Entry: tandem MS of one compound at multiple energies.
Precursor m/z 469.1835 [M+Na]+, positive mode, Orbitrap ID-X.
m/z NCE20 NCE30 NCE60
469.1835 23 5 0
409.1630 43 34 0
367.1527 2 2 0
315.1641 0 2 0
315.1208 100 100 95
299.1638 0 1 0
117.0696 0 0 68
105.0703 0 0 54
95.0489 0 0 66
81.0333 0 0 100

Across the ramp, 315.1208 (C16H20NaO5+) is the base peak at the low end and 81.0333 (C5H5O+) at the high end.
Q: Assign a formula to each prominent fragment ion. 409.1630 C22H26NaO6+, 315.1208 C16H20NaO5+, 117.0696 C9H9+, 105.0703 C8H9+, 95.0489 C6H7O+, 81.0333 C5H5O+. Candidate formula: C24H30O8. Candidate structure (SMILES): O=C(C)OC1OC(c2ccoc2)CC12C(C)CC(=O)C1(COC(C)=O)C2CCCC12CO2. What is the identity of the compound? Gnaphalidin. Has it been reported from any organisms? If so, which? Teucrium gnaphalodes.
